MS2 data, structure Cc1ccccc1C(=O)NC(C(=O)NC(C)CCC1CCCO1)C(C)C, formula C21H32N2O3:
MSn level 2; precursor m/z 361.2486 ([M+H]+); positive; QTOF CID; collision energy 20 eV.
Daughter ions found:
71.049 (2, C4H7O+), 119.049 (13, C8H7O+), 127.112 (16, C8H15O+), 144.139 (100, C8H18NO+), 190.123 (22, C12H16NO+), 218.118 (20, C13H16NO2+), 361.249 (3, C21H33N2O3+)
